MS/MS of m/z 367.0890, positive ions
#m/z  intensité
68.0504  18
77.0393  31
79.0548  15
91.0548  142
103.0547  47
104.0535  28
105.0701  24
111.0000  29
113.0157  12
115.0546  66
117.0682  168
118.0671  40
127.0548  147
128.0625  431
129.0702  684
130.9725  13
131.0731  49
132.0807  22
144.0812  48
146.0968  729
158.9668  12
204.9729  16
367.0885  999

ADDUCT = [M+H]+
FORMULA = C17H19ClN2O3S
FRAGMENTS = 146.0968 C10H12N+; 129.0702 C10H9+; 128.0625 C10H8+
DIAGNOSTIC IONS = 91.0548 = benzyl/tropylium, 77.0393 = phenyl
GROUPS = methoxy, secondary amine, sulfonamide, benzene ring, pyrrolidine, aryl chloride
SMILES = COc1ccc(Cl)cc1S(=O)(=O)NC1CNCC1c1ccccc1
INSTRUMENT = Bruker timsTOF Pro 2
COLLISION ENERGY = 20/40/60 eV combined
